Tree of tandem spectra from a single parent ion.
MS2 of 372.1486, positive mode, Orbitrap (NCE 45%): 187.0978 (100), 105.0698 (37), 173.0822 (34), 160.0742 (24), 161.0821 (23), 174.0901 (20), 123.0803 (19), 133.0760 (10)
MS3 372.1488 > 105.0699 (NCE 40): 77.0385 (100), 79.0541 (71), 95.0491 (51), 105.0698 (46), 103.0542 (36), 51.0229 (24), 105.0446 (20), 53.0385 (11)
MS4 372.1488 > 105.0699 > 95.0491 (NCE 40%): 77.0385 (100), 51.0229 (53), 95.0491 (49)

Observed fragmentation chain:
C18H22N5O2S+ -(C10H13N5O2S)-> C8H9+
Q: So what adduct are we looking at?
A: [M+H]+
Q: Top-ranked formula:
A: C18H21N5O2S
Q: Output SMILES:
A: Cc1ccc(C)c(S(=O)(=O)NCCNc2ccc(-n3cccc3)nn2)c1
